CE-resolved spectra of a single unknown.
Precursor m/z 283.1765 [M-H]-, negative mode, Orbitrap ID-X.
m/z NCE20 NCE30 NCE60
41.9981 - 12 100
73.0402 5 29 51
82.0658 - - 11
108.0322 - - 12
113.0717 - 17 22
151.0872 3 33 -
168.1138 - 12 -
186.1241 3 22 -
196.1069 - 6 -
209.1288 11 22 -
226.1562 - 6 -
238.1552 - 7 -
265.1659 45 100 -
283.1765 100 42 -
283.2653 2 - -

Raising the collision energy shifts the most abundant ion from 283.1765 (C13H23N4O3-) to 41.9981 (CNO-).
Fragments: 265.1659 C13H21N4O2-, 209.1288 C11H17N2O2-, 186.1241 C8H16N3O2-, 168.1138 C8H14N3O-, 151.0872 C8H11N2O-, 113.0717 C5H9N2O-, 82.0658 C5H8N-, 73.0402 C2H5N2O-
Formula: C13H24N4O3
Smiles: CC(C)CC(NC(=O)C1CCCN1)C(=O)NCC(N)=O
Name: Melanostatin
Reported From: Streptomyces clavifer
